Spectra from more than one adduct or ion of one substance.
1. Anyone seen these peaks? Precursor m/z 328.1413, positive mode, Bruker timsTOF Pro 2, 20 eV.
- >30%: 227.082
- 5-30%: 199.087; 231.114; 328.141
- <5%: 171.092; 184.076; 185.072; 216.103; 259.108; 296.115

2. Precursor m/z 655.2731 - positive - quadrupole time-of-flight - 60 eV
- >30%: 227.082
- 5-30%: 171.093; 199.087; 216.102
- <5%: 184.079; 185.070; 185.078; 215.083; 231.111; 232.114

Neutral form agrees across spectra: 327.1340 from 328.1413 as [M+H]+; 327.1329 from 655.2731 as [2M+H]+.
Predicted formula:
C16H17N5O3
Which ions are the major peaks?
from the [2M+H]+ precursor, 227.082 C13H11N2O2+; 199.087 C12H11N2O+; 171.093 C11H11N2+
SMILES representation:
c12ccccc1n(C)c(C(=O)OC)c2NC(=O)C(C)n1cncn1
